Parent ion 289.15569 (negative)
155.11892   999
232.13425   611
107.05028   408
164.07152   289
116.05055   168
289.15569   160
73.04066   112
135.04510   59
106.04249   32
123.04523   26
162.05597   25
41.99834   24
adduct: [M-H]-
candidate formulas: C16H22N2O3 (-0.3 ppm), C9H22N8OS (-2.6 ppm), C13H23FN2O4 (-4.2 ppm); 7 CHNOPSFCl formulas within 5 ppm
formula: C16H22N2O3
fragments: 164.07152 C9H10NO2-, 155.11892 C8H15N2O-, 107.05028 C7H7O-
smiles: Cc1ccc(O)c(C(=O)NCC(=O)NC2CCCCC2)c1
instrument: Orbitrap ID-X, MSn scans merged into one pseudo-MS2
collision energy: stepped or merged NCE 20/40/45/60
